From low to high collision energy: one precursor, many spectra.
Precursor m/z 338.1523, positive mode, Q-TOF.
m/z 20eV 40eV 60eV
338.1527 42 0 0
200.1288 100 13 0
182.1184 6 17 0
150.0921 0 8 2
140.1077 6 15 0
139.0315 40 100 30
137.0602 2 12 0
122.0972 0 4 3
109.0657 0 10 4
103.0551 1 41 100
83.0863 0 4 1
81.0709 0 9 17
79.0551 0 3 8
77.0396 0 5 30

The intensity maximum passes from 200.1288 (C10H18NO3+) at low energy to 103.0551 (C8H7+) at high energy.
ADDUCT: [M+H]+
FORMULA: C18H24ClNO3
SMILES: COC(=O)C1CCC(C(=O)N(C)C(C)c2ccccc2Cl)CC1
NAME: methyl (1r,4r)-4-{[1-(2-chlorophenyl)ethyl](methyl)carbamoyl}cyclohexane-1-carboxylate
